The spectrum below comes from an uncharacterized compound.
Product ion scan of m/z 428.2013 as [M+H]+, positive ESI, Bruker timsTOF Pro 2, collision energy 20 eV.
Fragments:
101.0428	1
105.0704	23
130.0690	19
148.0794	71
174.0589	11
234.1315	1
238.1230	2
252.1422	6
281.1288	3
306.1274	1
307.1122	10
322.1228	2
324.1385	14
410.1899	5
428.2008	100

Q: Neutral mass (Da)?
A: 427.1930
Q: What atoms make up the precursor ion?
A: C23H30N3O3S+
Q: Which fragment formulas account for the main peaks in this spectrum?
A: 410.1899 C23H28N3O2S+, 281.1288 C17H17N2O2+, 174.0589 C7H12NO2S+, 148.0794 C6H14NOS+, 130.0690 C6H12NS+, 105.0704 C8H9+
Q: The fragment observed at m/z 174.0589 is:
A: C7H12NO2S+
Q: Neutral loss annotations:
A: H2O (water) to 410.1899
Q: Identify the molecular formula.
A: C23H29N3O3S
Q: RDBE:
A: 11
Q: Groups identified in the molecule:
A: amide; urea; benzene ring
Q: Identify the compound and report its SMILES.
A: Cc1ccc(CNC(=O)c2cccc(CNC(=O)N3CCS(=O)CC(C)C3)c2)cc1
Q: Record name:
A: 6-methyl-N-[(3-{[(4-methylphenyl)methyl]carbamoyl}phenyl)methyl]-1-oxo-1lambda4,4-thiazepane-4-carboxamide
